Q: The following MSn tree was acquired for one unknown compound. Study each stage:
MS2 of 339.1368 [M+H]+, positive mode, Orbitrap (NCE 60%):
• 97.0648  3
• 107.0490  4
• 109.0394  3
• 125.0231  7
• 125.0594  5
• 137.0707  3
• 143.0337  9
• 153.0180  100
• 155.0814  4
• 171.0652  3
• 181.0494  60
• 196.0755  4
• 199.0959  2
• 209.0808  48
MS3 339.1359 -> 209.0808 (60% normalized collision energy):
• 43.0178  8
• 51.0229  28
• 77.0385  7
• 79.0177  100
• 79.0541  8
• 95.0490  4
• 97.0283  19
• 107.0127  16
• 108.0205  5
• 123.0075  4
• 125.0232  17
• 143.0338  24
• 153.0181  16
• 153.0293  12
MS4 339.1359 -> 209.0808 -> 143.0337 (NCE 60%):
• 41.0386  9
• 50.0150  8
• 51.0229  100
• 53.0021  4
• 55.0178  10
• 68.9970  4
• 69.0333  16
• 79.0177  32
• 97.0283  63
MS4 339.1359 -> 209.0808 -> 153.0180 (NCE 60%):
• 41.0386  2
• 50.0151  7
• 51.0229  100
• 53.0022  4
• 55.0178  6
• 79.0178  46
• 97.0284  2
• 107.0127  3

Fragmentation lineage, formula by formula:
C16H23N2O4S+ -(C5H10N2S)-> C11H13O4+ -(C4H8)-> C7H5O4+
Formula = C16H22N2O4S
Smiles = CCOc1cc(C(=O)NC2=NCCS2)cc(OCC)c1OCC
